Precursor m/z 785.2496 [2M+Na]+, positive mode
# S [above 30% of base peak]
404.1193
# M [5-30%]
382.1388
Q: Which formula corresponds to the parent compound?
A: C18H18F3N3O3
Q: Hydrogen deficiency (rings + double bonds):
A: 10
Q: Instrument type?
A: Bruker timsTOF Pro 2
Q: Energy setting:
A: stepped 20/40/60 eV
Q: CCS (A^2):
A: 256.8
